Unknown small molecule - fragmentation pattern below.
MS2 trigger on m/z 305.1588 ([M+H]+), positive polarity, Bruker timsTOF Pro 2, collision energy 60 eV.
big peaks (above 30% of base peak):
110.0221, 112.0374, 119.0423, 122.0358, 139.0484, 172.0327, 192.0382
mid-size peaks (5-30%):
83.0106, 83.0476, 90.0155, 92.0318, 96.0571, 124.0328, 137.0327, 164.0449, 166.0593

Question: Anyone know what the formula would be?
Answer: C13H19F3N4O
Question: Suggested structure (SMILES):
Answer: FC(F)(F)Cn1cc(NC(=O)NCC2(C)CCCC2)cn1
Question: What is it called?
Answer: 3-[(1-methylcyclopentyl)methyl]-1-[1-(2,2,2-trifluoroethyl)-1H-pyrazol-4-yl]urea
